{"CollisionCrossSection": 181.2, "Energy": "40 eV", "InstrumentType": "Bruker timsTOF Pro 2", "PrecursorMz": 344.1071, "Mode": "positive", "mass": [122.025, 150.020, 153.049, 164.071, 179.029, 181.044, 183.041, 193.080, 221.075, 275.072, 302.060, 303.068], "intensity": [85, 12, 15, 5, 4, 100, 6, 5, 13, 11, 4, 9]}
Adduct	[M+H]+
Neutral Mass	343.0991
Formula	C17H17N3O3S
Groups	carboxylic acid; amide; pyridine; thiazole
Smiles	C=CCN(C(=O)c1ccc(C(=O)O)cn1)c1nc2c(s1)CCCC2
Name	6-[(prop-2-en-1-yl)(4,5,6,7-tetrahydro-1,3-benzothiazol-2-yl)carbamoyl]pyridine-3-carboxylic acid
